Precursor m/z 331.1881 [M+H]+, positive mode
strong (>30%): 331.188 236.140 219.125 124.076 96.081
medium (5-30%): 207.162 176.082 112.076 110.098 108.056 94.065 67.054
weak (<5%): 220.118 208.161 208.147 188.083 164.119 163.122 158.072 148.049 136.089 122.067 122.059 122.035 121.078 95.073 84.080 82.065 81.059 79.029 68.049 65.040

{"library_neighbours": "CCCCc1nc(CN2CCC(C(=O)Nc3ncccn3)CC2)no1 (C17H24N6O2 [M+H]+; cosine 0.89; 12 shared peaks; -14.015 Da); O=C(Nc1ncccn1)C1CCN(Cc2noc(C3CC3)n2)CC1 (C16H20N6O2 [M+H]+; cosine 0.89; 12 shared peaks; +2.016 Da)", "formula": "C16H22N6O2", "fragments": "236.140 C12H18N3O2+; 219.125 C11H15N4O+; 96.081 C6H10N+", "groups": "amide; tertiary amine; piperidine; pyrimidine", "smiles": "CC(C)c1nc(CN2CCC(C(=O)Nc3ncccn3)CC2)no1", "instrument": "Bruker timsTOF Pro 2", "collision_energy": "20/40/60 eV combined", "ccs": "182.3"}
